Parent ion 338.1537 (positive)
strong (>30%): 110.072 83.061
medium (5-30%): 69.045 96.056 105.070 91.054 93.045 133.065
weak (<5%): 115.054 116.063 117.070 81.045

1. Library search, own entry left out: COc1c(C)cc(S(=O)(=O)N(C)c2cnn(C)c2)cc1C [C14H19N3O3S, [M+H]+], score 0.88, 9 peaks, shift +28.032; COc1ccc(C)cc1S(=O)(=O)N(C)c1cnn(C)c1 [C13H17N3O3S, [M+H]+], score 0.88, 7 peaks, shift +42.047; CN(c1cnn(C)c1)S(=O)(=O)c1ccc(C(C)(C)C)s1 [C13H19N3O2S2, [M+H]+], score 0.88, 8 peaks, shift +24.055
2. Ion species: [M+H]+
3. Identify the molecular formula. C16H23N3O3S
4. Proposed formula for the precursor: C16H24N3O3S+
5. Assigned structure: COc1cc(C)c(S(=O)(=O)N(C)c2cnn(C)c2)cc1C(C)C
6. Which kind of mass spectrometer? Bruker timsTOF Pro 2
7. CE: 60 eV
8. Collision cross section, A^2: 186.6
